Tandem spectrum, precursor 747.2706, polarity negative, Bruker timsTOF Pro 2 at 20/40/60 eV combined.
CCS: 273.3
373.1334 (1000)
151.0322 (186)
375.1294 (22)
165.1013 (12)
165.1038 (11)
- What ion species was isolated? [2M-H]-
- Assigned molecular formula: C20H23ClN2O3
- Anyone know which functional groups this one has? carboxylic acid, amide, benzene ring, pyrrolidine, aryl chloride
- Structure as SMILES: CCn1c(C)cc(C(=O)N2CC(C(=O)O)C(c3ccc(Cl)cc3)C2)c1C
